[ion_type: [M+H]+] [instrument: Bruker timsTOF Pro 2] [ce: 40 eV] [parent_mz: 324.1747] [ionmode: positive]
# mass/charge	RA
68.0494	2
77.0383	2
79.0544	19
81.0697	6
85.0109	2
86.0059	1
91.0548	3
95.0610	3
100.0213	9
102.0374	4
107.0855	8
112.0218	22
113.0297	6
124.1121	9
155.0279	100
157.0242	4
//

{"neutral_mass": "323.1667", "precursor_ion": "C16H26N3O2S+", "formula": "C16H25N3O2S", "groups": "urea; thiazole", "smiles": "C1C(NC(=O)NCc2scnc2C)C2(CCCC2)C1OCC", "name": "3-{3-ethoxyspiro[3.4]octan-1-yl}-1-[(4-methyl-1,3-thiazol-5-yl)methyl]urea"}
